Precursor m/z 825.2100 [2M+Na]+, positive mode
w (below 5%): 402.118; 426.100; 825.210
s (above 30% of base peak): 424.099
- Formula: C21H20FNO4S
- Which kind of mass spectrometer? Bruker timsTOF Pro 2
- Which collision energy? 20 eV
- CCS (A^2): 274.7
